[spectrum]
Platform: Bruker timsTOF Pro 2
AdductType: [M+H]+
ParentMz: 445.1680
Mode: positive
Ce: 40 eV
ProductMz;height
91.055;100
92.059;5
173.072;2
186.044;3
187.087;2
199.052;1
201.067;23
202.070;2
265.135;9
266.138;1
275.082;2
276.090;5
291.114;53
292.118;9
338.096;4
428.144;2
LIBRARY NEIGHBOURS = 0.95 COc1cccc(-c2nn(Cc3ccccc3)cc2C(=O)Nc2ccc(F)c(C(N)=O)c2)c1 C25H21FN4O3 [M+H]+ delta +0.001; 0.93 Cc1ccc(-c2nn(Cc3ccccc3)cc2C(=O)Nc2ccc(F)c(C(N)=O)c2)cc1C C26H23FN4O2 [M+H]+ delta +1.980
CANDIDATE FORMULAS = C25H21FN4O3 (+2.1 ppm), C15H25ClN10O2S (+8.1 ppm), C14H25N10O3PS (+8.5 ppm); 227 CHNOPSFCl formulas within 10 ppm
FORMULA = C25H21FN4O3
PRECURSOR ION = C25H22FN4O3+
FRAGMENTS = 338.096 C18H13FN3O3+
SMILES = COc1ccccc1-c1nn(Cc2ccccc2)cc1C(=O)Nc1ccc(F)c(C(N)=O)c1
NAME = 1-benzyl-N-(3-carbamoyl-4-fluorophenyl)-3-(2-methoxyphenyl)-1H-pyrazole-4-carboxamide
